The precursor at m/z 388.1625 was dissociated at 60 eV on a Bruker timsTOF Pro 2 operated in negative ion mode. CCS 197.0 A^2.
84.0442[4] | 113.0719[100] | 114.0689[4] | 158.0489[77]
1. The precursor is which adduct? [M+HCOO]-
2. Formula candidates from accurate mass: C17H21N5O3 (-0.4 ppm), C16H25NO7 (+3.5 ppm), C10H26FN7OS2 (+5.4 ppm); 40 CHNOPSFCl formulas within 10 ppm
3. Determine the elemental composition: C17H21N5O3
4. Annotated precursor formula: C18H22N5O5-
5. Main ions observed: 114.0689 C4H8N3O-, 113.0719 C5H9N2O-, 84.0442 C4H6NO-
6. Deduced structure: CC(CNC(=O)N1CCNC(=O)CC1)c1nc(-c2ccccc2)no1
